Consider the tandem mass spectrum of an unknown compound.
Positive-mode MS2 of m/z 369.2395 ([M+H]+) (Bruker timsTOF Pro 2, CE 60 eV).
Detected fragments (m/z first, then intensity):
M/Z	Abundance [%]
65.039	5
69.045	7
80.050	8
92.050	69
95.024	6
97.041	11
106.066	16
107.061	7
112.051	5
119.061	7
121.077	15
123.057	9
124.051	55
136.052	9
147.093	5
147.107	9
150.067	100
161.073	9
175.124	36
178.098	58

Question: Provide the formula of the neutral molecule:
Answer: C20H28N6O
Question: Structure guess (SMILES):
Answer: O=c1[nH]ccnc1N1CCCC(NC2CCN(Cc3ccncc3)CC2)C1
